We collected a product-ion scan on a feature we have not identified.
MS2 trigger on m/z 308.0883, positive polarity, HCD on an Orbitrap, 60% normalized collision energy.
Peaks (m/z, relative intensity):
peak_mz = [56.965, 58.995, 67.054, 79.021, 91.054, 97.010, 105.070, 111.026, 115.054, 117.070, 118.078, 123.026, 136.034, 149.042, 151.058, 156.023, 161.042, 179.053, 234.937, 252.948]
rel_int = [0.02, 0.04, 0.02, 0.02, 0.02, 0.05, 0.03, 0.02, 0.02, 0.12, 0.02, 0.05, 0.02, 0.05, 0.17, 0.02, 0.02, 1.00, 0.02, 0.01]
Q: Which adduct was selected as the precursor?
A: [M+H]+
Q: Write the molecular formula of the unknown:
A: C14H17N3OS2
Q: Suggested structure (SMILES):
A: CCc1nnc(NC(=O)c2csc3c2CCC(C)C3)s1
